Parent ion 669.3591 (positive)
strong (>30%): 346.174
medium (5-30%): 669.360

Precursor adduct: [2M+Na]+. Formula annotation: C16H25N3O4. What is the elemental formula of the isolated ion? C32H50N6NaO8+. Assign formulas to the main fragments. 346.174 C16H25N3NaO4+. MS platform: Bruker timsTOF Pro 2. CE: 20 eV. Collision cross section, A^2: 238.4.
